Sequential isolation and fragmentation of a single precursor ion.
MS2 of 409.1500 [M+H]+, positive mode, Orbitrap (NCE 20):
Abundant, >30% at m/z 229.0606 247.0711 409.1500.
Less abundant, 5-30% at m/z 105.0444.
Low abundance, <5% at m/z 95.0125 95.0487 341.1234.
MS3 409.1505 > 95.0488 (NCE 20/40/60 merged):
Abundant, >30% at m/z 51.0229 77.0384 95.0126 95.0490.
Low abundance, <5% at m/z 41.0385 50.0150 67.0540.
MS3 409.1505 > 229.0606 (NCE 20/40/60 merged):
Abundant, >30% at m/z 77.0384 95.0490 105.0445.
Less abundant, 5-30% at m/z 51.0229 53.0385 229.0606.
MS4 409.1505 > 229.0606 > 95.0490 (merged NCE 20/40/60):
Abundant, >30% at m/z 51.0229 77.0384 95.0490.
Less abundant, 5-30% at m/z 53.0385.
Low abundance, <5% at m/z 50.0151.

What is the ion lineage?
C21H21N4O5+ -(C9H12N2O2)-> C12H9N2O3+
{"formula": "C21H20N4O5", "smiles": "COc1cc(=O)n(-c2ccccc2)nc1C(=O)N1CCN(C(=O)c2ccco2)CC1"}
